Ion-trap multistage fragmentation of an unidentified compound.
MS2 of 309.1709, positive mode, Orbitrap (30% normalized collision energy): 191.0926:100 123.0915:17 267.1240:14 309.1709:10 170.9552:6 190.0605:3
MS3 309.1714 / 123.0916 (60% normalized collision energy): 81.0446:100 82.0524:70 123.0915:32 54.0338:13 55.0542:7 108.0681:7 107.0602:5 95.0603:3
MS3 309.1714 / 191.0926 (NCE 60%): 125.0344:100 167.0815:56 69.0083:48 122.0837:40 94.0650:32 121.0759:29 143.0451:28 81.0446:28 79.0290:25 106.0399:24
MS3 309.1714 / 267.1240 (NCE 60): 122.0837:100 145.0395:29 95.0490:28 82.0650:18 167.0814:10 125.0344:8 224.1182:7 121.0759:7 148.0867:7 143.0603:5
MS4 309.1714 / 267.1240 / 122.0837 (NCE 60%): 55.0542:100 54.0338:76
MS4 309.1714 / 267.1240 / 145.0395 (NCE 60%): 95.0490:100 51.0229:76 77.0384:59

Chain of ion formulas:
C18H21N4O+, minus C11H10N2O gives C7H11N2+
C18H21N4O+, minus C9H10 gives C9H11N4O+
C18H21N4O+, minus C3H6 gives C15H15N4O+, minus C8H5N2O gives C7H10N2+
Adduct	[M+H]+
Formula	C18H20N4O
Smiles	CC(Cc1noc(-c2cnc3n2CCCC3)n1)c1ccccc1
